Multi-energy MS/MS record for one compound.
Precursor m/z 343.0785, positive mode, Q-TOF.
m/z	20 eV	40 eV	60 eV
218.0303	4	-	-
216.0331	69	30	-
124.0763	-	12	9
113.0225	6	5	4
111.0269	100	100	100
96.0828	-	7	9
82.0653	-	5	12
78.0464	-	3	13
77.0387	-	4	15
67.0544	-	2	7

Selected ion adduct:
[M+H]+
Peak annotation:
216.0331 C8H10NO4S+; 111.0269 C6H7S+; 82.0653 C5H8N+
Give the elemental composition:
C14H18N2O4S2
Canonical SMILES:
Cc1ccc(CNC(=O)c2cc(S(=O)(=O)N(C)C)oc2C)s1
